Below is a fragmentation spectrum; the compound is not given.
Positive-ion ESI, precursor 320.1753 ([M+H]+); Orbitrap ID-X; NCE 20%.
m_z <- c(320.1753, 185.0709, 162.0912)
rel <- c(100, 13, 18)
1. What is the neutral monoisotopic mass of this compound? 319.1685
2. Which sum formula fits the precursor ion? C20H22N3O+
3. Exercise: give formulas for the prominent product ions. 185.0709 C11H9N2O+, 162.0912 C10H12NO+
4. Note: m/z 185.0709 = C11H9N2O+
5. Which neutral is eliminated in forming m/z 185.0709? C9H13N
6. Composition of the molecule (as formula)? C20H21N3O
7. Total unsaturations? 12
8. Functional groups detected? amide, benzene ring, pyrazole
9. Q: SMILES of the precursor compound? Cc1ccc(N(C)C(=O)c2cnn(-c3ccccc3)c2C)c(C)c1
